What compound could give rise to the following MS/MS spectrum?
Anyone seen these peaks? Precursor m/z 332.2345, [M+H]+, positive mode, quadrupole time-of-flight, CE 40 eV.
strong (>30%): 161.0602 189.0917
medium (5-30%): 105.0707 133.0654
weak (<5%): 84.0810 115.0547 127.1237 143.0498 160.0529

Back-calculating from [M+H]+, 332.2345 - 1.0073 yields a neutral mass of 331.2272 Da.
Accurate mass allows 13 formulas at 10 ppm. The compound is C19H29N3O2 (+3.8 ppm, 7 rings plus double bonds).
Peak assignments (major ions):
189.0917 C12H13O2+, loss of C7H17N3
161.0602 C10H9O2+, loss of C9H21N3
133.0654 C9H9O+, loss of C10H21N3O
105.0707 C8H9+, loss of C11H21N3O2
Matched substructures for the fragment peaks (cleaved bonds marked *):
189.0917 *C(C)c1cc2cccc(OCC)c2o1
161.0602 *c1cc2cccc(OCC)c2o1
ID: CN1CCN(C)C(CNC(C)c2cc3cccc(OCC)c3o2)C1  FORMULA: C19H29N3O2
